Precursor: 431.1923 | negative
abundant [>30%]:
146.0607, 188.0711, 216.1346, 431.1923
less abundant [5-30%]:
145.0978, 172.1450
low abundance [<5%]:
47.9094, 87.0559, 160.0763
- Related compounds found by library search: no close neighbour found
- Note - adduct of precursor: [M-H]-
- Theoretical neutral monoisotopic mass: 432.2009
- What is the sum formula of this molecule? C21H28N4O6
- Fragment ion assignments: 216.1346 C9H18N3O3-; 188.0711 C11H10NO2-; 146.0607 C9H8NO-
- Structural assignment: Cc1c(CC(=O)NCCCCC(NC(=O)C(C)N)C(=O)O)c(=O)oc2cc(N)ccc12
- Compound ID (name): D-Ala-Lys-AMCA
- Instrument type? Orbitrap ID-X
- Which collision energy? merged NCE 20/45/60
